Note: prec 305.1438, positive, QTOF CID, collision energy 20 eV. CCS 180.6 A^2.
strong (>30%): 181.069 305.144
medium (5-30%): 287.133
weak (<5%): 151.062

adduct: [M+H]+
candidate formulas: C10H23F2N2O4P (+0.6 ppm), C15H20N4OS (+2.4 ppm), C9H22F2N4O3S (-5.1 ppm), C16H21N2O2P (+8.1 ppm); 32 CHNOPSFCl formulas within 10 ppm
formula: C15H20N4OS
fragments: 287.133 C15H19N4S+; 181.069 C10H13OS+; 151.062 C6H7N4O+
neutral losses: H2O (water) to 287.133
rdbe: 8
smiles: CCCc1sc(C(=O)NCc2nccc(N)n2)cc1CC
